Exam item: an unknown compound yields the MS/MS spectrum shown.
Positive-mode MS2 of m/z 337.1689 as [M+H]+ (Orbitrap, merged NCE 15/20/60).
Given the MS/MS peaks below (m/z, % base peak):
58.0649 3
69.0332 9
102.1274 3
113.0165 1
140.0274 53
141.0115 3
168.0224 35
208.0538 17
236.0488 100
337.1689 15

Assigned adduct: [M+H]+. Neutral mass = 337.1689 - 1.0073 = 336.1616 Da.
19 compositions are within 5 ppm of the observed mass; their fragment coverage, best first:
C15H26ClFN2O3 +0.1 ppm, 100%
C16H24N4O2S -1.1 ppm, 100%
C10H23F3N4O5 -1.3 ppm, 79%
C9H24N10S2 -3.2 ppm, 71%
C13H22F2N4O4 +2.1 ppm, 53%
Rather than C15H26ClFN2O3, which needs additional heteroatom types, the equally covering C16H24N4O2S is selected (-1.1 ppm, RDBE 7).
Product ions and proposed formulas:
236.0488 C10H10N3O2S+, loss of C6H15N
208.0538 C9H10N3OS+, loss of C7H15NO
168.0224 C6H6N3OS+, loss of C10H19NO
140.0274 C5H6N3S+, loss of C11H19NO2
69.0332 C4H5O+, loss of C12H20N4OS
Final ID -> CC(C)N(C(=O)CSc1ccc(NC(=O)C2CC2)nn1)C(C)C | C16H24N4O2S
